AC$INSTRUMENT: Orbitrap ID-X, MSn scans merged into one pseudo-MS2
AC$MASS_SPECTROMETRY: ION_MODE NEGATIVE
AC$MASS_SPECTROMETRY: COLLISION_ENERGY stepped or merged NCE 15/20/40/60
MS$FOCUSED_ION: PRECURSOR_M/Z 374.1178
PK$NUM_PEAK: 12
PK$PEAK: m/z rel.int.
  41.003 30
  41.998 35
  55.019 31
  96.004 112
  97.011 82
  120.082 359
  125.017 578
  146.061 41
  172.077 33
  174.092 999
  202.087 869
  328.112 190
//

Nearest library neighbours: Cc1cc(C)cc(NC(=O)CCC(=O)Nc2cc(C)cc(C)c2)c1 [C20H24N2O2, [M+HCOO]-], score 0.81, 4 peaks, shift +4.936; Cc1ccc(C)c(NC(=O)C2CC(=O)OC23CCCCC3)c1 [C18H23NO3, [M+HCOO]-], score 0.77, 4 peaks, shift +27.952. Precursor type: [M+HCOO]-. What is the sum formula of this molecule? C17H19N3O2S. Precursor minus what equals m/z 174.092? C7H8N2O3S. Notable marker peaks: 41.998 = cyanate. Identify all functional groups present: amide, benzene ring, thiophene. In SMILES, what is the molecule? C(CC(=O)Nc1ccc(C)c(C)c1)C(=O)NN=Cc1cccs1.
